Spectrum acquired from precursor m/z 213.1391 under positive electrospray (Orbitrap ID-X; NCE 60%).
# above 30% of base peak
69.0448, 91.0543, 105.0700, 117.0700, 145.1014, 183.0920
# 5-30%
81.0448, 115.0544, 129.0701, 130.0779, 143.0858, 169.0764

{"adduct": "[M+H]+", "candidate_formulas": "C14H16N2 (+2.2 ppm), C11H17FN2O (-3.1 ppm)", "formula": "C14H16N2", "class": "Benzenoids / Indanes", "name": "Atipamezole", "smiles": "CCC1(c2cnc[nH]2)Cc2ccccc2C1"}
